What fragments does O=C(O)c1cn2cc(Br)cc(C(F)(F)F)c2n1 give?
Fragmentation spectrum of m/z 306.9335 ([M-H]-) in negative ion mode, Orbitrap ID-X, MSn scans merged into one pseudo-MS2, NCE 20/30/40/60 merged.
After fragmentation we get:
(74.0035) 61; (78.9187) 1000 Br-; (88.0003) 78; (163.0112) 78 C8HF2N2-; (183.0172) 22 C8H2F3N2-
(262.9435) 833 C8H3BrF3N2-; (306.9341) 25 C9H3BrF3N2O2-
